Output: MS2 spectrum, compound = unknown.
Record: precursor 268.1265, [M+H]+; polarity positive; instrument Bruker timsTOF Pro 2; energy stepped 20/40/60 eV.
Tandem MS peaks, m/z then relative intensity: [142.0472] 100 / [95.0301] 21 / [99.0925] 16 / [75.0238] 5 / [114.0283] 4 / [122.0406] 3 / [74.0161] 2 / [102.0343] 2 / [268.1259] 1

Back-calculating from [M+H]+, 268.1265 - 1.0073 yields a neutral mass of 267.1192 Da.
Formula: C13H15F2N3O, +3.4 ppm, RDBE 7 (one of 14 candidates at 10 ppm).
Proposed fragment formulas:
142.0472 C7H6F2N+, loss of C6H10N2O
114.0283 C6H4F2+, loss of C7H12N3O
99.0925 C5H11N2+, loss of C8H5F2NO
The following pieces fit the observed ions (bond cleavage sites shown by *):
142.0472 *CNc1cc(F)ccc1F
114.0283 *c1cc(F)ccc1F
99.0925 *N(CC)CCC#N
Correct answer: CCN(CCC#N)C(=O)CNc1cc(F)ccc1F with formula C13H15F2N3O
